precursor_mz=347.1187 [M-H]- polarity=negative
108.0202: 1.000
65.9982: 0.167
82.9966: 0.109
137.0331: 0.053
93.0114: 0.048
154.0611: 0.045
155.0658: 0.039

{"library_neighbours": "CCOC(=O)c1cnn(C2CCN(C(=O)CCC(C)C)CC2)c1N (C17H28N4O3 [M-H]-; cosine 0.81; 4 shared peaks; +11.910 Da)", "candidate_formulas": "C16H20N4O3S (+1.0 ppm), C13H18F6N2O2 (-3.7 ppm), C8H19ClF2N8O3 (+6.6 ppm), C10H25ClN4O5S (+7.3 ppm), C12H16N10OS (+8.8 ppm); 86 CHNOPSFCl formulas within 10 ppm", "formula": "C16H20N4O3S", "name": "ethyl 3-imino-2-[1-(thiophene-2-carbonyl)piperidin-4-yl]-2,3-dihydro-1H-pyrazole-4-carboxylate", "smiles": "CCOC(=O)c1c[nH]n(C2CCN(C(=O)c3cccs3)CC2)c1=N", "instrument": "Bruker timsTOF Pro 2", "collision_energy": "60 eV", "ccs": "190.0"}
